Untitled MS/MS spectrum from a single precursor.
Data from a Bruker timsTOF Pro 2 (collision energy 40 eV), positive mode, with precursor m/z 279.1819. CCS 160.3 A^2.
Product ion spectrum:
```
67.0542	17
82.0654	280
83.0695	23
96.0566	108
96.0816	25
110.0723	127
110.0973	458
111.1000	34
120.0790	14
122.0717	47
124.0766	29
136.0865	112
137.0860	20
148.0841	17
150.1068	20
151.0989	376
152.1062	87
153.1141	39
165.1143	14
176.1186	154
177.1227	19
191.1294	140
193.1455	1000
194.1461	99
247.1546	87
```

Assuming [M+H]+, subtracting the adduct gives 279.1819 - 1.0073 = 278.1746 Da for the neutral.
Considering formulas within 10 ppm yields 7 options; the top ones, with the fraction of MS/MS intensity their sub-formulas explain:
C14H22N4O2 +1.2 ppm, 94%
C12H27N2O3P -4.7 ppm, 56%
C13H26O6 +6.1 ppm, 49%
Going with C14H22N4O2 here - most fragments fit it, +1.2 ppm off, RDBE 6.
Taking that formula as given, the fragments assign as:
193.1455 C10H17N4+, loss of C4H6O2
176.1186 C10H14N3+, loss of C4H9NO2
151.0989 C7H11N4+, loss of C7H12O2
110.0973 C7H12N+, loss of C7H11N3O2
82.0654 C5H8N+, loss of C9H15N3O2
Match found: C14H22N4O2 / COC(C)C(=O)N1CCC(c2nncn2C2CC2)CC1
